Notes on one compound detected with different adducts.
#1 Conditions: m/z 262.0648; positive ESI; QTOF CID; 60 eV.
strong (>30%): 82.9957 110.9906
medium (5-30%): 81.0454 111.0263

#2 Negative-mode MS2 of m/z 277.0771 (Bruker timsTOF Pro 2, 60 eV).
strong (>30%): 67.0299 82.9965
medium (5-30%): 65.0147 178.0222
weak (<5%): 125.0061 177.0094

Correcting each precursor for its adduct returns 278.0841 from 262.0648 as [M+H-NH3]+, 278.0844 from 277.0771 as [M-H]-.
1. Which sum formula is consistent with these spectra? C12H14N4O2S
2. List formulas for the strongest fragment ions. from the [M-H]- precursor, 178.0222 C8H6N2OS-, 82.9965 C4H3S-, 67.0299 C3H3N2-, 65.0147 C3HN2-
3. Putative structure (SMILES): CC(Cn1cccn1)(NC(=O)c1ccsc1)C(N)=O
